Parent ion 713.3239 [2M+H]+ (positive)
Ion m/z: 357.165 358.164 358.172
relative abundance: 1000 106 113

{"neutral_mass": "356.1572", "formula": "C15H19F3N6O", "instrument": "Bruker timsTOF Pro 2", "collision_energy": "20 eV", "ccs": "244.7"}
